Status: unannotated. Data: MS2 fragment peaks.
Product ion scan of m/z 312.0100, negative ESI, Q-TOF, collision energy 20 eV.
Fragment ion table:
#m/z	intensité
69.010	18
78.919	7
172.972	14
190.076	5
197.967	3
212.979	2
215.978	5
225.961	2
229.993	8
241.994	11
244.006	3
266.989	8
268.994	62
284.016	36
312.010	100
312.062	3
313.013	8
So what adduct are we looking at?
[M-H]-
Exact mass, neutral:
313.0174
Precursor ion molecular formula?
C10H11BrN5O2-
Dominant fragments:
284.016 C9H11BrN5O-, 172.972 C5H6BrN2-, 69.010 C2HN2O-
The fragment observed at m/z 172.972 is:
C5H6BrN2-
What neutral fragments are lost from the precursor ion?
CO (carbon monoxide) to 284.016
Which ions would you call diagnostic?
78.919 = bromide
What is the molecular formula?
C10H12BrN5O2
Determine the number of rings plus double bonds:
7
What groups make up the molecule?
amide, pyrazole, aryl bromide
Translate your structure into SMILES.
CCc1n[nH]c(C(=O)N(C)Cc2ncon2)c1Br
Give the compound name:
4-bromo-3-ethyl-N-methyl-N-[(1,2,4-oxadiazol-3-yl)methyl]-1H-pyrazole-5-carboxamide
